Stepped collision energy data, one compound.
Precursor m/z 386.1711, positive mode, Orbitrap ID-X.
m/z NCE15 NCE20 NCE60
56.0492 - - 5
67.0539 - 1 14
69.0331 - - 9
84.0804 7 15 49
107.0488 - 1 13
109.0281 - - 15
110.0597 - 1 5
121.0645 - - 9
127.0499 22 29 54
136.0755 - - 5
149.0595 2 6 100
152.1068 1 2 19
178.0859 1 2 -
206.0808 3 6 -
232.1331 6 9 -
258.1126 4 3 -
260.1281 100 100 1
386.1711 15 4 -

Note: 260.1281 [C15H18NO3+] is the top peak at low CE, replaced by 149.0595 [C9H9O2+] once the energy is high.
adduct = [M+H]+
fragments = 260.1281 C15H18NO3+, 152.1068 C9H14NO+, 149.0595 C9H9O2+, 127.0499 C5H7N2O2+, 109.0281 C6H5O2+, 107.0488 C7H7O+, 84.0804 C5H10N+, 67.0539 C5H7+
formula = C20H23N3O5
smiles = COc1cnc(OC2CCN(C(=O)C3Oc4ccccc4OC3C)CC2)nc1
